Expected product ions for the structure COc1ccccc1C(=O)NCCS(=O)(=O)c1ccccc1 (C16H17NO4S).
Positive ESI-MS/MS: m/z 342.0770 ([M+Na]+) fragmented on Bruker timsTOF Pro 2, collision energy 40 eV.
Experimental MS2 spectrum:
# Ion m/z	Rel. Int.	annotation
178.086	100	C10H12NO2+
134.060	45	C8H8NO+
135.045	27	C8H7O2+
107.051	9	C7H7O+
163.059	6
119.037	2	C7H5NO+
Ion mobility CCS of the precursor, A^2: 179.1
